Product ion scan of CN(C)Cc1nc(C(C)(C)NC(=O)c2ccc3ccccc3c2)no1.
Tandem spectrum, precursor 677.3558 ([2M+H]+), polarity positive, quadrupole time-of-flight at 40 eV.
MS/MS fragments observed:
339.1813[100.0]
203.0923[2.0]
202.0875[2.0]
155.0491[11.4]
